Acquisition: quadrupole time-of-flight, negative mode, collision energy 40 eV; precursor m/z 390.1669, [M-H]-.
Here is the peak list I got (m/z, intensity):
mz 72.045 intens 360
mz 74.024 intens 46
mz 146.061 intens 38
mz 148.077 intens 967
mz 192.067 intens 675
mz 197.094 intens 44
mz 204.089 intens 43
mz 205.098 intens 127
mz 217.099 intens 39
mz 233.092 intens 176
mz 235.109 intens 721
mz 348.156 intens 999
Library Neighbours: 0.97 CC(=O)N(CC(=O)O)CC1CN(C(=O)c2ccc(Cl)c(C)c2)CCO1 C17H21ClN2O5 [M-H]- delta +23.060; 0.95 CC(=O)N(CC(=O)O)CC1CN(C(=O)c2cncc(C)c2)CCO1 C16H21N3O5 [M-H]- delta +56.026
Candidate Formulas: C19H25N3O6 (-0.4 ppm), C13H26FN9S2 (+1.3 ppm), C21H30NO2PS (+1.8 ppm), C22H24F3NO2 (-4.4 ppm); 98 CHNOPSFCl formulas within 10 ppm
Formula: C19H25N3O6
Precursor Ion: C19H24N3O6-
Fragments: 348.156 C17H22N3O5-, 235.109 C12H15N2O3-, 148.077 C9H10NO-
Smiles: CC(=O)N(CC(=O)O)CC1CN(C(=O)c2cccc(C(=O)N(C)C)c2)CCO1
